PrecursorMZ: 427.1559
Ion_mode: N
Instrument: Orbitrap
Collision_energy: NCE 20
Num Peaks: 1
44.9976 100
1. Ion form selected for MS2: [M+HCOO]-
2. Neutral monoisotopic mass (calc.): 382.1576
3. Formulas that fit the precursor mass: C19H22N6OS (+0.3 ppm), C10H26Cl2F2N8O (+0.6 ppm), C14H26N2O10 (-2.7 ppm), C11H26F3N4O5P (-4.2 ppm); 52 CHNOPSFCl formulas within 5 ppm
4. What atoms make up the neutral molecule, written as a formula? C19H22N6OS
5. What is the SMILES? C(CC(=O)N1CC2CN(c3ccc4nncn4n3)CC2C1)c1sccc1C
